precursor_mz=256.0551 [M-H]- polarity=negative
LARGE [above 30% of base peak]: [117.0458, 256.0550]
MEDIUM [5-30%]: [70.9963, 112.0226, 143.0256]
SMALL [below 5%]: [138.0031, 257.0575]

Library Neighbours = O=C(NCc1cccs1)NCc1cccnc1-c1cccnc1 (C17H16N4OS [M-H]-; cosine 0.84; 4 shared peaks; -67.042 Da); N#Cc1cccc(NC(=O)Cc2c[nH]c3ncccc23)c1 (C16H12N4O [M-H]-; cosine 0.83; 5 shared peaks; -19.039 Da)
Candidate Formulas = C7H10F3N3O4 (+0.1 ppm), C13H11N3OS (+0.4 ppm), C5H13ClFN7S (-0.8 ppm), C8H14F2NO4P (-1.8 ppm); 25 CHNOPSFCl formulas within 10 ppm
Formula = C13H11N3OS
Fragments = 143.0256 C8H3N2O-, 138.0031 C6H4NOS-, 117.0458 C7H5N2-, 112.0226 C5H6NS-
Smiles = Cc1nc(CC(=O)Nc2ccc(C#N)cc2)cs1
Instrument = Bruker timsTOF Pro 2
Collision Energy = 20/40/60 eV combined
Ccs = 172.8
